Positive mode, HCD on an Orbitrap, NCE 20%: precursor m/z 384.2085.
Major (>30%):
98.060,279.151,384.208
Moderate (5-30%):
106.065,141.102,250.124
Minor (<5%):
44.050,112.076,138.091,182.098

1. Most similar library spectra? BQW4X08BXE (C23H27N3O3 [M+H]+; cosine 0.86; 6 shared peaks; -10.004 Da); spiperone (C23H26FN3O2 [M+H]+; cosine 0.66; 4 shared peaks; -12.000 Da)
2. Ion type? [M+H]+
3. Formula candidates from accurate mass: C23H30NO2P (-0.5 ppm), C22H26FN3O2 (+0.8 ppm), C14H27F6N3O2 (+1.2 ppm), C12H24F3N9O2 (+1.9 ppm); 28 CHNOPSFCl formulas within 5 ppm
4. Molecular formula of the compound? C22H26FN3O2
5. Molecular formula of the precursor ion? C22H27FN3O2+
6. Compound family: Azaspirodecane derivatives
7. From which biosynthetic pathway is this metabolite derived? Alkaloids > Tryptophan alkaloids > Carboline alkaloids
8. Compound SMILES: O=C1NCN(c2ccccc2)C12CCN(CCCOc1ccc(F)cc1)CC2
9. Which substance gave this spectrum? Spiramide
10. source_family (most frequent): Rosaceae
